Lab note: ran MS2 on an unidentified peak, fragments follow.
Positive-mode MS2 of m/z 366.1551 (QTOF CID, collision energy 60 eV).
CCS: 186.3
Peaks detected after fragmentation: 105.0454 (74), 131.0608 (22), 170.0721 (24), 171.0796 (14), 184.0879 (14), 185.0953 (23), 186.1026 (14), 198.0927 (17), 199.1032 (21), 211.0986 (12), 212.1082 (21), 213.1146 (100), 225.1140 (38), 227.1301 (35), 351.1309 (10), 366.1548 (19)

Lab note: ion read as [M+H]+, so M = 366.1551 - 1.0073 = 365.1478 Da.
Mass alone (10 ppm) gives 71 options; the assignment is C17H18F3N5O, error +4.0 ppm, RDBE 10.
Candidate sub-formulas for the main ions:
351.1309 C16H16F3N5O+, loss of a methyl radical (CH3)
225.1140 C13H13N4+, loss of C4H6F3NO
186.1026 C11H12N3+, loss of C6H7F3N2O
131.0608 C8H7N2+, loss of C9H12F3N3O
Bond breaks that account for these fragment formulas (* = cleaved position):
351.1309 *Cc1cc(N2CCN(CC(F)(F)F)C(=O)C2)nc(-c2ccncc2)n1
186.1026 *c1cc(CC)nc(-c2ccncc2)n1
Final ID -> CCc1cc(N2CCN(CC(F)(F)F)C(=O)C2)nc(-c2ccncc2)n1 | C17H18F3N5O
